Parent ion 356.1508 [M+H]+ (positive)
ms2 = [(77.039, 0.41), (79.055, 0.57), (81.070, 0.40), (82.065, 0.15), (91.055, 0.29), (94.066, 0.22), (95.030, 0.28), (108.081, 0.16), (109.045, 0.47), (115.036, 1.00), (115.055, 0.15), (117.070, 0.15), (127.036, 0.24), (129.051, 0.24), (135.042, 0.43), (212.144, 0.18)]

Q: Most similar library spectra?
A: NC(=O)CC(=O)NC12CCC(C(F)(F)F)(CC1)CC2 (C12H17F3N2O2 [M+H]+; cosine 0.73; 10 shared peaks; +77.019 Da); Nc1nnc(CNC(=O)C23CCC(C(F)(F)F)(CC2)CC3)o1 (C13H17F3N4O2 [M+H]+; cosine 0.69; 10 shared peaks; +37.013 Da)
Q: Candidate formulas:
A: C17H22FNO6 (+1.1 ppm), C15H24F3NO3S (+1.8 ppm), C11H26N5O4PS (-2.2 ppm), C16H17F4N5 (+4.3 ppm), C15H22ClN5O3 (+6.8 ppm); 60 CHNOPSFCl formulas within 10 ppm
Q: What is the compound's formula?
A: C15H24F3NO3S
Q: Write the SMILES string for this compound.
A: C1(C(F)(F)F)CCN(CC2(O)CCS(=O)(=O)CC2)CC12CCC2
Q: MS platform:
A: Bruker timsTOF Pro 2
Q: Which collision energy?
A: 60 eV
Q: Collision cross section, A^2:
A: 178.0
